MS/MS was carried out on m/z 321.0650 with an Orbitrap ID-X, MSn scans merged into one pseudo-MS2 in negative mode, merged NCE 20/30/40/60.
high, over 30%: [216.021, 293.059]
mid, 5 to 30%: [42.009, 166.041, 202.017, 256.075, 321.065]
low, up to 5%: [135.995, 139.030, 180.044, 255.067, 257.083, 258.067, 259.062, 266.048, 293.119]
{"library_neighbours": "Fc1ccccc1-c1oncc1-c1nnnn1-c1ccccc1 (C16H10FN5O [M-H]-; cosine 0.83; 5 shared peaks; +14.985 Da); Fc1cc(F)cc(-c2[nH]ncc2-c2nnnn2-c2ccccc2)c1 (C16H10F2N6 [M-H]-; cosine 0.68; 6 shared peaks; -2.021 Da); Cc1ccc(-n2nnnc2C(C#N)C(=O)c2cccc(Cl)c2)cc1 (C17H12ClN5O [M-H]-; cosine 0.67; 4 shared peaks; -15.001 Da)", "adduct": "[M-H]-", "neutral_mass": "322.0734", "formula": "C16H11ClN6", "smiles": "Clc1ccccc1-c1[nH]ncc1-c1nnnn1-c1ccccc1"}
